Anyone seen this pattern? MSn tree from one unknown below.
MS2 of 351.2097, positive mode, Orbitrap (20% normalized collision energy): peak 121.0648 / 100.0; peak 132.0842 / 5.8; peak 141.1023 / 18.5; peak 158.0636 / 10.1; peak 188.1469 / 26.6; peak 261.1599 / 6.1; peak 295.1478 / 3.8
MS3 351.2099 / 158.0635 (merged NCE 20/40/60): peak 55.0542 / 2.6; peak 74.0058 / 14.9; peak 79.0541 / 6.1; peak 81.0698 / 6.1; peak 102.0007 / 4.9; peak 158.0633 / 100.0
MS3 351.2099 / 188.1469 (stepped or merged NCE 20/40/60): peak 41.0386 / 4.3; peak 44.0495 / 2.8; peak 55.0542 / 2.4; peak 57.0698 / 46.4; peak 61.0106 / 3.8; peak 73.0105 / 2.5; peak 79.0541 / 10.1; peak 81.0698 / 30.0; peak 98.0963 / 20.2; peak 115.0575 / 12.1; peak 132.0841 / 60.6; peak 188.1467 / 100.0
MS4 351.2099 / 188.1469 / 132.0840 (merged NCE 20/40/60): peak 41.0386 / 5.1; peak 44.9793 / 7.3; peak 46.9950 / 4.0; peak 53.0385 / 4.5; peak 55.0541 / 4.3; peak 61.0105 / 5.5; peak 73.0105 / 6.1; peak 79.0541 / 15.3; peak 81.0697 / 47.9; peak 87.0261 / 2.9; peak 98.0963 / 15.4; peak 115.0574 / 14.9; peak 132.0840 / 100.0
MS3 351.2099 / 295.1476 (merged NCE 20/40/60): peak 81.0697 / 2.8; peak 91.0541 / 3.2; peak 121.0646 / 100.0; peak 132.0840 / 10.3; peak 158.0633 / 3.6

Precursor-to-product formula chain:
C19H31N2O2S+, minus C12H19NO gives C7H12NOS+
C19H31N2O2S+, minus C9H9NO2 gives C10H22NS+, minus C4H8 gives C6H14NS+
C19H31N2O2S+, minus C4H8 gives C15H23N2O2S+
1. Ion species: [M+H]+
2. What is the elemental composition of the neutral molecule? C19H30N2O2S
3. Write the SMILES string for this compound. COc1ccc(CNC(=O)N2CCCCC2CSC(C)(C)C)cc1
